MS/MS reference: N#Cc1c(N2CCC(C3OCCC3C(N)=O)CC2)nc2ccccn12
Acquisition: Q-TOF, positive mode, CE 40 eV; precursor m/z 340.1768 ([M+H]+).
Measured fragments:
91.0547;4%[C7H7+]  144.0557;3%[C8H6N3+]  152.1072;3%[C9H14NO+]  159.0671;5%[C8H7N4+]  169.0510;3%[C9H5N4+]  171.0669;100%[C9H7N4+]  185.0826;6%[C10H9N4+]  197.0823;6%[C11H9N4+]  209.0937;8%  223.0985;5%[C13H11N4+]  235.0988;3%[C14H11N4+]  237.1137;8%[C14H13N4+]  255.1245;3%[C14H15N4O+]  295.1562;3%[C17H19N4O+]  305.1399;3%[C18H17N4O+]  323.1512;7%[C18H19N4O2+]
